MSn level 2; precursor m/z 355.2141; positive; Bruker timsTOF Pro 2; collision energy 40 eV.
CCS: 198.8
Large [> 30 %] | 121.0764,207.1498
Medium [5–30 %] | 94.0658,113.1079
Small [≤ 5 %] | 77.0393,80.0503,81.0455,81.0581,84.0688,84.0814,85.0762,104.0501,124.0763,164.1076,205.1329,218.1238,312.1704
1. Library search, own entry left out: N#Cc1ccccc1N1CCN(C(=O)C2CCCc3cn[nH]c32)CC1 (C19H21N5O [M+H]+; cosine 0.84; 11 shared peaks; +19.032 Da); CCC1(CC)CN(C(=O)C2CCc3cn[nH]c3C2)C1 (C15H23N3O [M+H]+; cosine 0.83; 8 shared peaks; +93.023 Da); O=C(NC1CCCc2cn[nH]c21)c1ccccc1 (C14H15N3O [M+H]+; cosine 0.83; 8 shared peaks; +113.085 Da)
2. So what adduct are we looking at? [M+H]+
3. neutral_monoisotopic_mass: 354.2056
4. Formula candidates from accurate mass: C16H34O6S (-2.2 ppm), C20H26N4O2 (+3.5 ppm), C15H32FN2O4P (-4.4 ppm), C12H30N6O4S (+5.4 ppm); 37 CHNOPSFCl formulas within 10 ppm
5. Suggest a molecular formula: C20H26N4O2
6. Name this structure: 5-[4-(2-phenoxyethyl)piperazine-1-carbonyl]-4,5,6,7-tetrahydro-1H-indazole
7. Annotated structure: O=C(C1CCc2[nH]ncc2C1)N1CCN(CCOc2ccccc2)CC1
